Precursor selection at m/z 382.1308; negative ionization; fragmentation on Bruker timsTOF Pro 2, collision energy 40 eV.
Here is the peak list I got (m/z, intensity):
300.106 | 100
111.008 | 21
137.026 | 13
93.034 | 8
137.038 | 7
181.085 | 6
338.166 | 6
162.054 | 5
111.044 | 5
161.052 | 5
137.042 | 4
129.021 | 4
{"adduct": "[M+HCOO]-", "formula": "C17H20FNO5", "smiles": "O=C(C1=CC(O)C(O)C(O)C1)N1CCOC(c2cccc(F)c2)C1"}
